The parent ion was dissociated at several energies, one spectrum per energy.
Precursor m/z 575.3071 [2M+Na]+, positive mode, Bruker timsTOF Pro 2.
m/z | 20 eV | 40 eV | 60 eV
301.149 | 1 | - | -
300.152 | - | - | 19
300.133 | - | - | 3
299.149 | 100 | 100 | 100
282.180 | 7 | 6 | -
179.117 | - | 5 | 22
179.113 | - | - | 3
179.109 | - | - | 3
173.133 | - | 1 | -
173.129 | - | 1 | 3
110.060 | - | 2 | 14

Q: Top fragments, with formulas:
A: 299.149 C14H20N4NaO2+, 110.060 C6H8NO+
Q: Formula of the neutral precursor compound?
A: C14H20N4O2
Q: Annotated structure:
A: O=C(NCCN1CCCCCC1=O)Nc1cccnc1
